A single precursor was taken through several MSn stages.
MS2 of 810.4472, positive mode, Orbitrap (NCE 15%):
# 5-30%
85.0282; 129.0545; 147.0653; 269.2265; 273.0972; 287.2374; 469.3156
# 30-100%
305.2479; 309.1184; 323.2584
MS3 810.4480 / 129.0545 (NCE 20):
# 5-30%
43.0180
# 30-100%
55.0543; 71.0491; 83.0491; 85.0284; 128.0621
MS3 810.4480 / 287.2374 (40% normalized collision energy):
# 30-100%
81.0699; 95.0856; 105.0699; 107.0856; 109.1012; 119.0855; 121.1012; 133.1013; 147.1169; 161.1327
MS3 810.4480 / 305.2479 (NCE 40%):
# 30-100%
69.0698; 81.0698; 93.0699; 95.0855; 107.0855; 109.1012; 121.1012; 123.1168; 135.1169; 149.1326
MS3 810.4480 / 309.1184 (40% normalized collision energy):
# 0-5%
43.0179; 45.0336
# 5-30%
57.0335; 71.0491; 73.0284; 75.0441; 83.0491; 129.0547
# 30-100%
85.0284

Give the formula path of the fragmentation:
C38H68NO17+, minus C32H59NO14 gives C6H9O3+
C38H68NO17+, minus C18H37NO16 gives C20H31O+
C38H68NO17+, minus C18H35NO15 gives C20H33O2+
C38H68NO17+, minus C26H47NO8 gives C12H21O9+
1. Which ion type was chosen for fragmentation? [M+NH4]+
2. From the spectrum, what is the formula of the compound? C38H64O17
3. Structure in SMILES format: CC1OC(OC2C(CO)OC(OC3CCC4(C)C5CCC(C)(C(CO)OC6OC(CO)C(O)C(O)C6O)CC5=CCC4C3(C)C)C(O)C2O)C(O)C(O)C1O
